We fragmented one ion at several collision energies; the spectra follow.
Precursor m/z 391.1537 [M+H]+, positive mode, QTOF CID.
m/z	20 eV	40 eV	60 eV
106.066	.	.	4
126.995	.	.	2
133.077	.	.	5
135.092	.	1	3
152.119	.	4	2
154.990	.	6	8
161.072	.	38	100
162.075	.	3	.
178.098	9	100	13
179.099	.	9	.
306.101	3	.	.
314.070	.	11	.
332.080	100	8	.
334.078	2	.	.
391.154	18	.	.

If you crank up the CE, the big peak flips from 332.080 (C16H15ClN3O3+) to 161.072 (C9H9N2O+).
1. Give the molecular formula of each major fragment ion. 332.080 C16H15ClN3O3+, 314.070 C16H13ClN3O2+, 178.098 C9H12N3O+, 161.072 C9H9N2O+
2. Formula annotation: C19H23ClN4O3
3. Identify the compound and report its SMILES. CC(C)NC(=O)c1cnn2c1CC(CNC(=O)c1cc(Cl)ccc1O)CC2
